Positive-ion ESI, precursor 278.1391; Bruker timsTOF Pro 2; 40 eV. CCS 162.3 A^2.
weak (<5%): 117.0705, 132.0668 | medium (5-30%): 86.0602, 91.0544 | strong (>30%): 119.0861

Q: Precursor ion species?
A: [M+H]+
Q: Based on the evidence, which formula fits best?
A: C15H19NO4
Q: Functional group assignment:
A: carboxylic acid, amide, benzene ring, morpholine
Q: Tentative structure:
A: c1cc(C)cc(CC(=O)N2CCOC(C(=O)O)C2)c1C
